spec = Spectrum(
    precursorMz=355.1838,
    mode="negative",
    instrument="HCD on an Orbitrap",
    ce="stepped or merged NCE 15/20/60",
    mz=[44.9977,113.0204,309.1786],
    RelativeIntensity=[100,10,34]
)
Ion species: [M+HCOO]-. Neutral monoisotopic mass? 310.1857. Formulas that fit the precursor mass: C17H24F2N2O (-0.2 ppm), C19H28ClF (-2.4 ppm), C12H22N8O2 (-3.1 ppm), C20H23FN2 (+3.5 ppm), C10H21F3N8 (+4.7 ppm); 10 CHNOPSFCl formulas within 5 ppm. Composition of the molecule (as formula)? C17H24F2N2O. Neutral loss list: CH2O2 (formic acid from the adduct) to 309.1786. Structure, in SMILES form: CC(NC(=O)C(N)CC1CCCCC1)c1ccc(F)c(F)c1.
